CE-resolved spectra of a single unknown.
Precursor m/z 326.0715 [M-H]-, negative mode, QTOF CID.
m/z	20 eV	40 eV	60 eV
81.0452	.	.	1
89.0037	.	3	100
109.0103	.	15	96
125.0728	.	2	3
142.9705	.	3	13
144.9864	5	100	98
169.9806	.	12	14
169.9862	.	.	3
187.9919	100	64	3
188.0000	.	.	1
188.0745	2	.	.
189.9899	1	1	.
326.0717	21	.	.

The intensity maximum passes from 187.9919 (C7H4ClFNO2-) at low energy to 89.0037 (C6HO-) at high energy.
- Assign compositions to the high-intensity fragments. 187.9919 C7H4ClFNO2-, 144.9864 C6H3ClFO-, 142.9705 C6HClFO-, 109.0103 C6H2FO-, 89.0037 C6HO-
- what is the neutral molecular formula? C14H15ClFN3O3
- Best-matching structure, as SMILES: c1(O)c(Cl)cc(F)cc1C(=O)NCCc1nc(C(C)C)no1
